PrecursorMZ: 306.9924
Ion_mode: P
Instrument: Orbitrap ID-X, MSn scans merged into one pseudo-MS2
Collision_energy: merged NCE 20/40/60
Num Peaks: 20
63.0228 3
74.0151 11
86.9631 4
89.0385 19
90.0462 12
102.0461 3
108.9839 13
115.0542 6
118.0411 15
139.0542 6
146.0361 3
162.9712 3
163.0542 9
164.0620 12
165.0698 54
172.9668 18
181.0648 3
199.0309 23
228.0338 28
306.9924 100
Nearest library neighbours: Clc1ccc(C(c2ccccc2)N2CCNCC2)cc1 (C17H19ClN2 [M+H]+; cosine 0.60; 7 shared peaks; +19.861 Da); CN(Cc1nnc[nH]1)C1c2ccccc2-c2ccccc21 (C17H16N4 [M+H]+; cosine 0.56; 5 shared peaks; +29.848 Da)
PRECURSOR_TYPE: [M+H]+
Which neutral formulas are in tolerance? C15H8Cl2O3 (+0.2 ppm), C7H8ClN6O2PS (-1.4 ppm), C12H4F2N4S2 (+1.9 ppm), C10H6F3N2O2PS (+3.8 ppm); 35 CHNOPSFCl formulas within 5 ppm
Provide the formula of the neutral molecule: C15H8Cl2O3
Assign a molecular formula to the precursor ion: C15H9Cl2O3+
Interpreted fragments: 228.0338 C14H9ClO+, 118.0411 C8H6O+, 108.9839 C6H2Cl+
Enter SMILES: O(c1c(Cl)cccc1Cl)c1cc(=O)oc2ccccc12
